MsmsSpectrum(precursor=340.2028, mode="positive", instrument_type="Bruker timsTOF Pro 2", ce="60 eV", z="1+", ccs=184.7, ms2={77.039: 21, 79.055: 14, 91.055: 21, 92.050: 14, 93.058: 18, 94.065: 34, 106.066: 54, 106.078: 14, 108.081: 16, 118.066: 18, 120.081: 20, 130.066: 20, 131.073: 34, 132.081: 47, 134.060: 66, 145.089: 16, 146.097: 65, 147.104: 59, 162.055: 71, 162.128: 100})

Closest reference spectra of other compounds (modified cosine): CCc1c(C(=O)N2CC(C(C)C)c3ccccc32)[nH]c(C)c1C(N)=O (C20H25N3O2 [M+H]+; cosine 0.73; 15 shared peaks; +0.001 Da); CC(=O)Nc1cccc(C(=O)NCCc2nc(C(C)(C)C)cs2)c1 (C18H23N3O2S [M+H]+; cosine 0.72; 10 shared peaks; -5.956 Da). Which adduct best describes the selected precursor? [M+H]+. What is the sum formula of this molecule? C20H25N3O2. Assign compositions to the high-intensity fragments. 162.128 C11H16N+; 162.055 C9H8NO2+; 147.104 C10H13N+; 146.097 C10H12N+; 134.060 C8H8NO+; 132.081 C9H10N+; 106.066 C7H8N+; 94.065 C6H8N+. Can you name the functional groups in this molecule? amide, benzene ring. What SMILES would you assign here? CCc1c(C(=O)N2c3ccccc3C(C)(C)C2C)[nH]c(C)c1C(N)=O.
